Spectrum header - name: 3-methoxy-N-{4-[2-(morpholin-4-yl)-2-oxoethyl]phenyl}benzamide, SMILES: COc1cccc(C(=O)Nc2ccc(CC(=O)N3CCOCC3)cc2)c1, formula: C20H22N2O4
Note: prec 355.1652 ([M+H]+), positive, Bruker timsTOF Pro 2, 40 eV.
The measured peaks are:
small (<5%): m/z 240.102 / 77.039 / 70.065
medium (5-30%): m/z 88.076 / 107.050
large (>30%): m/z 135.045
